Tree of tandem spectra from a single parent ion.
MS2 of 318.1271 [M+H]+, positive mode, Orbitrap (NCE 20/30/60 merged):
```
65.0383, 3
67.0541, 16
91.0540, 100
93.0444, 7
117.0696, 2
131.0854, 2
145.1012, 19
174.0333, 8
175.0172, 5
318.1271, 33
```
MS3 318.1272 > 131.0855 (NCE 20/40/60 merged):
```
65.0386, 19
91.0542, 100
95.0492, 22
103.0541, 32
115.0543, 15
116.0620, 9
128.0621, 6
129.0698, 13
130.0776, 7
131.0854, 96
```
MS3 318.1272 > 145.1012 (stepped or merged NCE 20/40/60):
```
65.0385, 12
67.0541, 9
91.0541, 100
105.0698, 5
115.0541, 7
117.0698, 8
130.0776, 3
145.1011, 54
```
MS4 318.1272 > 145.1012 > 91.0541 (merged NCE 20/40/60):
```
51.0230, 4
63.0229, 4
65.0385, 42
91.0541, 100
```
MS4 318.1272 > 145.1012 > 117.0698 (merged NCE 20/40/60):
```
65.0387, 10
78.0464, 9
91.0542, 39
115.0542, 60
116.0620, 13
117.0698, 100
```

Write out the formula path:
C16H20N3O2S+ -(C6H9N3O2S)-> C10H11+
C16H20N3O2S+ -(C5H7N3O2S)-> C11H13+ -(C4H6)-> C7H7+
C16H20N3O2S+ -(C5H7N3O2S)-> C11H13+ -(C2H4)-> C9H9+
Formula: C16H19N3O2S
Smiles: NS(=O)(=O)c1cccnc1NCC1(c2ccccc2)CCC1
